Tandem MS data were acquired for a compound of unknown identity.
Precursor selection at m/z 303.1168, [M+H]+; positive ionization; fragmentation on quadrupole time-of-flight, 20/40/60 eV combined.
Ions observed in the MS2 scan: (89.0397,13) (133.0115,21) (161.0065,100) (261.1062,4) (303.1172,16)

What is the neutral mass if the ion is [M+H]+? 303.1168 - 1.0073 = 302.1095 Da.
49 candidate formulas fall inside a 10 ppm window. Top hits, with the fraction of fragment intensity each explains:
C10H17F3N2O5 +1.9 ppm, 100%
C16H18N2O2S +2.1 ppm, 100%
C11H19ClN6S +4.9 ppm, 100%
C13H16F2N2O4 +5.7 ppm, 100%
C9H15FN8OS +7.2 ppm, 100%
Candidates C16H18N2O2S and C10H17F3N2O5 share identical fragment coverage; final call C16H18N2O2S (+2.1 ppm, RDBE 9).
Interpretation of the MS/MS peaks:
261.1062 C14H17N2OS+, loss of ketene (C2H2O)
161.0065 C9H5OS+, loss of C7H14N2O
133.0115 C8H5S+, loss of C8H14N2O2
Interpreted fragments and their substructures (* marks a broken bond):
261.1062 *N1CCC(CNC(=O)c2csc3ccccc23)C1
161.0065 *C(=O)c1csc2ccccc12
133.0115 *c1csc2ccccc12
This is N-[(1-acetylpyrrolidin-3-yl)methyl]-1-benzothiophene-3-carboxamide (C16H18N2O2S): CC(=O)N1CCC(CNC(=O)c2csc3ccccc23)C1
